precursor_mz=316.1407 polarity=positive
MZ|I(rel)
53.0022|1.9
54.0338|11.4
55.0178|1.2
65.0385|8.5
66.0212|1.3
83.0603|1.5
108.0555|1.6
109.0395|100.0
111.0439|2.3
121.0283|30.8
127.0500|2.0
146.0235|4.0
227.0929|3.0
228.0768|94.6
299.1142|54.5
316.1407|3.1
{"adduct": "[M+H]+", "formula": "C15H17N5O3", "precursor_ion": "C15H18N5O3+", "fragments": "299.1142 C15H15N4O3+; 228.0768 C12H10N3O2+; 146.0235 C8H4NO2+; 109.0395 C5H5N2O+; 54.0338 C3H4N+", "smiles": "Cn1nccc1C(=O)Nc1ccc(C(=O)NCCC(N)=O)cc1", "instrument": "Orbitrap ID-X, MSn scans merged into one pseudo-MS2", "collision_energy": "stepped or merged NCE 15/20/40/60"}
